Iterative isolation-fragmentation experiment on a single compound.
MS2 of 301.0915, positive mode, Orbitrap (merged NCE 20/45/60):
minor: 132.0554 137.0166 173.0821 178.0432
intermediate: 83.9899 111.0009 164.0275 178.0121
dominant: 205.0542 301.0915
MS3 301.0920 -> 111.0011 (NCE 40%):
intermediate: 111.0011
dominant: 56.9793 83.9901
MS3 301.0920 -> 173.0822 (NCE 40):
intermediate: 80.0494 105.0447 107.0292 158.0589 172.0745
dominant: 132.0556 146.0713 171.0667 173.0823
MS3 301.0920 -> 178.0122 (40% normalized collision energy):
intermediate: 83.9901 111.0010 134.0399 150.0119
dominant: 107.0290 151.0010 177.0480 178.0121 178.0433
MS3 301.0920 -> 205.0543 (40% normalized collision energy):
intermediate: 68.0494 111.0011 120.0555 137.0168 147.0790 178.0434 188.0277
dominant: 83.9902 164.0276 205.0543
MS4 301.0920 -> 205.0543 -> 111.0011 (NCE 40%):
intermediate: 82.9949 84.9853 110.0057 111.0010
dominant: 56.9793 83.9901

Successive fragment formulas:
C15H14FN4S+ -(C11H11FN2)-> C4H3N2S+
C15H14FN4S+ -(C6H5FS)-> C9H9N4+
C15H14FN4S+ -(C6H5F)-> C9H9N4S+ -(C5H6N2)-> C4H3N2S+
Q: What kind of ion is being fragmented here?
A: [M+H]+
Q: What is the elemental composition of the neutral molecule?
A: C15H13FN4S
Q: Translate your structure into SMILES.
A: Cc1cc(C)n(-c2nccnc2Sc2ccccc2F)n1
